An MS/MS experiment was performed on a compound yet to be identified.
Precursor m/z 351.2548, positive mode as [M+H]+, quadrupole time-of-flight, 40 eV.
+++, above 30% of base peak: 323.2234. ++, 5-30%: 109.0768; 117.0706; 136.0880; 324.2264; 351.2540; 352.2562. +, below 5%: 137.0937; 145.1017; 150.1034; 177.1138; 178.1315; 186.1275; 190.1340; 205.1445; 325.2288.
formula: C22H30N4
name: N-[(4-cyclobutylphenyl)methyl]-1-(2,6-dimethylpyrimidin-4-yl)piperidin-4-amine
smiles: Cc1cc(N2CCC(NCc3ccc(C4CCC4)cc3)CC2)nc(C)n1
